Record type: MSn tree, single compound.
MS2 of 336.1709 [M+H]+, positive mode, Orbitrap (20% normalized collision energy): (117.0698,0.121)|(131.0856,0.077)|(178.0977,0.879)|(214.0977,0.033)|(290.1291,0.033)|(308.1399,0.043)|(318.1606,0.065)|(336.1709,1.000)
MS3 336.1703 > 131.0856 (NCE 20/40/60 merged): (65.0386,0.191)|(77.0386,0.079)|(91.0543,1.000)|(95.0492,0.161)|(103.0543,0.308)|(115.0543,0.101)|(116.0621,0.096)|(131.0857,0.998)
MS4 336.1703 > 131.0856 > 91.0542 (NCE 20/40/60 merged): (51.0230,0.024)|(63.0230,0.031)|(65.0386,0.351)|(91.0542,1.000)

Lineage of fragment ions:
C20H22N3O2+ -(C10H11N3O2)-> C10H11+ -(C3H4)-> C7H7+
formula: C20H21N3O2
smiles: O=C1NCCN1c1cccc(NC(=O)C2(c3ccccc3)CCC2)c1
